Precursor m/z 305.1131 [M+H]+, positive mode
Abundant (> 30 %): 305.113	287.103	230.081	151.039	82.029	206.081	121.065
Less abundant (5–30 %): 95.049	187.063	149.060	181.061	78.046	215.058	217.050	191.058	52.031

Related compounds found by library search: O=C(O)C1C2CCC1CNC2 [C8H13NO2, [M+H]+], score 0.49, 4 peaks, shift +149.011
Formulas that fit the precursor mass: C15H16N2O5 (-0.3 ppm), C15H22ClFOS (-1.9 ppm), C9H22Cl2N4O3 (-3.5 ppm), C10H16F4N2O4 (+4.0 ppm), C16H17FN2OS (+4.1 ppm); 22 CHNOPSFCl formulas within 5 ppm
Which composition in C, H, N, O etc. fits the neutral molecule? C15H16N2O5
Exercise: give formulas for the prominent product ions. 287.103 C15H15N2O4+; 215.058 C12H9NO3+; 151.039 C8H7O3+; 149.060 C9H9O2+; 121.065 C8H9O+; 95.049 C6H7O+; 78.046 C6H6+
Translate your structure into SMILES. COc1ccc(C(C)=O)c(Oc2cc(=O)n(C)c(=O)n2C)c1
Instrument: Orbitrap ID-X, MSn scans merged into one pseudo-MS2
CE: NCE 20/30/40/60 merged
